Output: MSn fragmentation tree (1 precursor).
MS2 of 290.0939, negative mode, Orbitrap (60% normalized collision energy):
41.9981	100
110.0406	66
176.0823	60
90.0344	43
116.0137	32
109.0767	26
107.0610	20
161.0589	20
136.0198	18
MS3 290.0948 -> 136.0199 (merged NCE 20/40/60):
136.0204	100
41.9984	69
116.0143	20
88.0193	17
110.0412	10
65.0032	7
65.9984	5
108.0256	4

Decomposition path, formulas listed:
C14H13FN3O3- -(C7H10N2O2)-> C7H3FNO-
Adduct	[M-H]-
Formula	C14H14FN3O3
Smiles	c1cc(NC(=O)c2c(C)nn(C)c2C)cc(C(=O)O)c1F
Name	2-fluoro-5-(1,3,5-trimethyl-1H-pyrazole-4-amido)benzoic acid
